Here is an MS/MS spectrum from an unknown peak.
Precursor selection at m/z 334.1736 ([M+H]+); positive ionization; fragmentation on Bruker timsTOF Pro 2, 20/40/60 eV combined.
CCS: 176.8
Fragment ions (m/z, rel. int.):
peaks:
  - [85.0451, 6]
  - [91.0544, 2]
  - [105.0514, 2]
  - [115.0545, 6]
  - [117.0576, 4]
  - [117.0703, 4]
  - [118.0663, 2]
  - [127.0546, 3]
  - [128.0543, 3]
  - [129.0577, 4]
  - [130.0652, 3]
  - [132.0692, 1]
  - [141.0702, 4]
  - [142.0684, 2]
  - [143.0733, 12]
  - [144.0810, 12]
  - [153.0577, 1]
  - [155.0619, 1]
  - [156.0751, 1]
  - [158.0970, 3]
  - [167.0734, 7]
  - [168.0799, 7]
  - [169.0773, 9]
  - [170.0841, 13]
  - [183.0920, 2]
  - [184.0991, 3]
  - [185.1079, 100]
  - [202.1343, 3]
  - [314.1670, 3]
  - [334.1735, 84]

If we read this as [M+H]+, the neutral should be 334.1736 - 1.0073 = 333.1663 Da.
Formula: C18H21F2N3O, +3.2 ppm, RDBE 9 (one of 32 candidates at 10 ppm).
Annotated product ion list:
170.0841 C11H10N2+, loss of C7H12F2NO
168.0799 C12H10N+, loss of C6H12F2N2O
167.0734 C12H9N+, loss of C6H13F2N2O
144.0810 C10H10N+, loss of C8H12F2N2O
143.0733 C10H9N+, loss of C8H13F2N2O
130.0652 C9H8N+, loss of C9H14F2N2O
129.0577 C9H7N+, loss of C9H15F2N2O
117.0576 C8H7N+, loss of C10H15F2N2O
85.0451 C5H6F+, loss of C13H16FN3O
The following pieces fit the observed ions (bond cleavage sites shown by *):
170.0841 *c1ccccc1-n1nc(C)cc1C
All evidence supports C18H21F2N3O with the connectivity Cc1cc(C)n(-c2ccccc2CNC(=O)C2CCC(F)(F)C2)n1.
